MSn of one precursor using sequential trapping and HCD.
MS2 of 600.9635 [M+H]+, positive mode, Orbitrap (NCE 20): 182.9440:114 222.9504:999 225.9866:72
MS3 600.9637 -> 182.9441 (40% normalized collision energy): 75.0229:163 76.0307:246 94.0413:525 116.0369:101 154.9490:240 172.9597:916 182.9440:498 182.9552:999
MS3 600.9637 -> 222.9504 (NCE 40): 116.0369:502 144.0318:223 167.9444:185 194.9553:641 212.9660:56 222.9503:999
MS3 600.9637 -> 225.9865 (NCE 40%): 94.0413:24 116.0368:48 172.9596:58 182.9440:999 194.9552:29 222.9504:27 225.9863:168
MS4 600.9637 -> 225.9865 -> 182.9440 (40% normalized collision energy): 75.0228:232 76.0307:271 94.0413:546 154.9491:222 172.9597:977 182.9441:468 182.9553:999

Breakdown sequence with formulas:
C25H20Br2ClN4O2+ -(C18H16BrClN4O)-> C7H4BrO+
C25H20Br2ClN4O2+ -(C17H16BrClN2O)-> C8H4BrN2O+
C25H20Br2ClN4O2+ -(C16H11BrClN3O)-> C9H9BrNO+ -(C2H5N)-> C7H4BrO+
{"formula": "C25H19Br2ClN4O2", "name": "eIF4A3-IN-2", "smiles": "O=C(c1cnn2cc(Br)ccc12)N1CCN(C(=O)c2ccc(Br)cc2)C(c2ccc(Cl)cc2)C1"}
